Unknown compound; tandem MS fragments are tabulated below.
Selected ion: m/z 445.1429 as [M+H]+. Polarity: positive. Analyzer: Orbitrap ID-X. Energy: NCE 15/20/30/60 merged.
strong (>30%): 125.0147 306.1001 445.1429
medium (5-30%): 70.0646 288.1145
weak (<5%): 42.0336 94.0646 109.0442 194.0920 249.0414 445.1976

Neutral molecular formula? C22H22ClFN4O3
Tentative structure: O=C(CN1CCC2(CC1)NC(=O)N(Cc1ccc(Cl)cc1)C2=O)Nc1ccccc1F
